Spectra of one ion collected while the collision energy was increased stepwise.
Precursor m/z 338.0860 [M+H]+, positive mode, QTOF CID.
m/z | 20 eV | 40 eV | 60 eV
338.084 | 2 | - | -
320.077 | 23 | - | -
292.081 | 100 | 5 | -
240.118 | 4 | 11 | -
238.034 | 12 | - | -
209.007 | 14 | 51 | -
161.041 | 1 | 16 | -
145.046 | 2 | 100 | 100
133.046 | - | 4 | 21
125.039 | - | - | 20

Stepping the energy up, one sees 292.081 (C15H15FNO2S+) lose its lead to 145.046 (C10H6F+).
Top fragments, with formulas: 320.077 C16H15FNO3S+; 292.081 C15H15FNO2S+; 238.034 C11H9FNO2S+; 209.007 C10H6FO2S+; 145.046 C10H6F+. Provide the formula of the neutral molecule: C16H16FNO4S. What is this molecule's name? 1-[(1-fluoronaphthalen-2-yl)sulfonyl]piperidine-3-carboxylic acid. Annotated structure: O=C(O)C1CCCN(S(=O)(=O)c2ccc3ccccc3c2F)C1.
